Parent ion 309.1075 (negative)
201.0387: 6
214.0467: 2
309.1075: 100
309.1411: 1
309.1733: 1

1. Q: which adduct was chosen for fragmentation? [M-H]-
2. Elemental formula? C13H13F3N6
3. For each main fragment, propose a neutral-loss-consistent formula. 201.0387 C7H4F3N4-
4. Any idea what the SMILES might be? Cn1cc(CCNc2nccn3nc(C(F)(F)F)cc23)cn1
5. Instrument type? Orbitrap ID-X
6. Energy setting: 20% (normalized)
